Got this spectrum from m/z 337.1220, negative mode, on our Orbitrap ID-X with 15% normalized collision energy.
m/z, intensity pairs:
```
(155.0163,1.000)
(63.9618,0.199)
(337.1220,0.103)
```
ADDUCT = [M-H]-
NEUTRAL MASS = 338.1300
PRECURSOR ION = C16H21N2O4S-
FRAGMENTS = 63.9618 O2S-
FORMULA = C16H22N2O4S
RDBE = 7
GROUPS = amide; sulfone; benzene ring; piperidine
SMILES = CC(=O)NCC(=O)N1CCC(S(=O)(=O)Cc2ccccc2)CC1
